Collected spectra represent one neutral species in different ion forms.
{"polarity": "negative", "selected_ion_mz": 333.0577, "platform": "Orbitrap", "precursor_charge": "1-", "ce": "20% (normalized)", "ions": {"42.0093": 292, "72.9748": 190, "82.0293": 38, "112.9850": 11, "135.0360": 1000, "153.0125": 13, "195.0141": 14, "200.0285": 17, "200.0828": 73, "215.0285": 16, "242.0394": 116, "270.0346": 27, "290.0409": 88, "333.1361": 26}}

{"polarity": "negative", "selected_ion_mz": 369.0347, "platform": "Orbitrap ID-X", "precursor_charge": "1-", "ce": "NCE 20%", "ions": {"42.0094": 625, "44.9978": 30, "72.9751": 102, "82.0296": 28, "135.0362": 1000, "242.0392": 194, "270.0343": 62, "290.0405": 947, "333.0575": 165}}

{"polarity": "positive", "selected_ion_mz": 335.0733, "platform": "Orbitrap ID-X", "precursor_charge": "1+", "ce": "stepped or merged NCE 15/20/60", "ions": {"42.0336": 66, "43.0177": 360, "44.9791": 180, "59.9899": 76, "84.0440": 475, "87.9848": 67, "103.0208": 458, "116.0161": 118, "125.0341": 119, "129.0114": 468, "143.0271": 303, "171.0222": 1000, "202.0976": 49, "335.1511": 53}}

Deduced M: 334.0650 from 333.0577 as [M-H]-, 334.0653 from 369.0347 as [M+Cl]-, 334.0660 from 335.0733 as [M+H]+.
formula	C13H11FN6O2S
fragments	from the [M+H]+ precursor, 171.0222 C6H7N2O2S+; 143.0271 C5H7N2OS+; 129.0114 C4H5N2OS+; 84.0440 C4H6NO+; 43.0177 C2H3O+
smiles	Cc1cc(NC(=O)CSc2nnnn2-c2ccccc2F)no1
